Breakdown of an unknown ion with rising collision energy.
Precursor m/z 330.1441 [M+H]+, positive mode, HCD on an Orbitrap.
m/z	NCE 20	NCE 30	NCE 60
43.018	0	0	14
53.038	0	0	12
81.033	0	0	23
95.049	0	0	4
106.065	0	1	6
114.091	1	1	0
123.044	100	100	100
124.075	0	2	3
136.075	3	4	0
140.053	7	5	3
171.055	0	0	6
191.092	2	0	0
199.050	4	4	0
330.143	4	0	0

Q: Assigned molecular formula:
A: C17H19N3O4
Q: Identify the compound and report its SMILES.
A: Cc1cc(C(=O)N2CCN(C(=O)c3ncccc3O)CC2)c(C)o1
Q: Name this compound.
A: 2-[4-(2,5-dimethylfuran-3-carbonyl)piperazine-1-carbonyl]pyridin-3-ol
